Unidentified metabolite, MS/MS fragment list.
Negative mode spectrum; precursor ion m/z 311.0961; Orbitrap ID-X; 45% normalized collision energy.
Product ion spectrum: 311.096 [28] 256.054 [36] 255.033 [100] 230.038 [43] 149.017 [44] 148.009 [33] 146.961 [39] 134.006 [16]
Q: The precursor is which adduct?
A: [M-H]-
Q: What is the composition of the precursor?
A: C16H15N4OS-
Q: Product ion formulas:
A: 256.054 C13H10N3OS-; 255.033 C12H7N4OS-; 230.038 C11H8N3OS-
Q: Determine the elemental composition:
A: C16H16N4OS
Q: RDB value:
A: 11
Q: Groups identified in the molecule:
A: benzene ring; pyrazole; thiazole
Q: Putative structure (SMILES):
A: CC(=NC1CC1)c1c(C)[nH]n(-c2nc3ccccc3s2)c1=O
Q: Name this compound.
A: (4Z)-2-(1,3-benzothiazol-2-yl)-4-[1-(cyclopropylamino)ethylidene]-5-methyl-2,4-dihydro-3H-pyrazol-3-one
